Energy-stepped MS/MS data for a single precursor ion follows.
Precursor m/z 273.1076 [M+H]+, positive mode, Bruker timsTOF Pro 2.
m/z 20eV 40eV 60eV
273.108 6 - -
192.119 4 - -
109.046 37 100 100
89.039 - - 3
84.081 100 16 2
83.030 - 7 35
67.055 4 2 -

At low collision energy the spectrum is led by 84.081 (C5H10N+); at high energy, 109.046 (C7H6F+) takes over.
Question: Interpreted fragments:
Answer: 109.046 C7H6F+; 84.081 C5H10N+
Question: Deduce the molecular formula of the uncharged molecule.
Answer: C12H17FN2O2S
Question: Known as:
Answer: N-(2-amino-1-cyclopropylethyl)-1-(2-fluorophenyl)methanesulfonamide
Question: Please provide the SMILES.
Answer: NCC(NS(=O)(=O)Cc1ccccc1F)C1CC1
